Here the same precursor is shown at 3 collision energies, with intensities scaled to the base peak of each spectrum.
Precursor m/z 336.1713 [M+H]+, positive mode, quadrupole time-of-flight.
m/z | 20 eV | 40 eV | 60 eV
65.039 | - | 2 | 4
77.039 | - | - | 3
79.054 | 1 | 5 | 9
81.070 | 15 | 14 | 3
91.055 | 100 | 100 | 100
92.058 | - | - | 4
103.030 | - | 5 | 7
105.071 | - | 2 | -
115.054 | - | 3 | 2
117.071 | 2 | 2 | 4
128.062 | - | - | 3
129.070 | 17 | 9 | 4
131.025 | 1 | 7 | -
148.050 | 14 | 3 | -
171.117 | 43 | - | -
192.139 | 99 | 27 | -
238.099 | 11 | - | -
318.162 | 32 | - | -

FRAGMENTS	318.162 C20H20N3O+; 238.099 C14H12N3O+; 192.139 C12H18NO+; 171.117 C13H15+; 148.050 C7H6N3O+; 91.055 C7H7+; 81.070 C6H9+
FORMULA	C20H21N3O2
SMILES	N#Cc1ccc(C(=O)N(Cc2ccccc2)CC2(O)CCCC2)nc1
